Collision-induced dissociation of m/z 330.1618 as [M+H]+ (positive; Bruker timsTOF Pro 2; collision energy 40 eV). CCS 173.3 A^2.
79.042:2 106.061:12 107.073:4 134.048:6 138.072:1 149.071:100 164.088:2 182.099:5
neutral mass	329.1540
formula	C18H20FN3O2
fragments	182.099 C10H13FNO+; 149.071 C8H9N2O+; 134.048 C7H6N2O+
smiles	C1C(c2cccc(F)c2)OCCN1C(=O)NC(C)c1cccnc1
name	2-(3-fluorophenyl)-N-[1-(pyridin-3-yl)ethyl]morpholine-4-carboxamide
